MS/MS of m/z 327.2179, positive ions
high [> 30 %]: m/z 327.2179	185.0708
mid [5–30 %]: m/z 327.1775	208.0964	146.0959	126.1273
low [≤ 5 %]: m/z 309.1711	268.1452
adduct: [M+H]+
formula: C19H26N4O
groups: amide; tertiary amine; benzene ring; piperidine; pyrazole
smiles: O=C(NC1CCN(C(C)C)CC1)c1cn(C)nc1-c1ccccc1
instrument: Orbitrap ID-X
collision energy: NCE 20
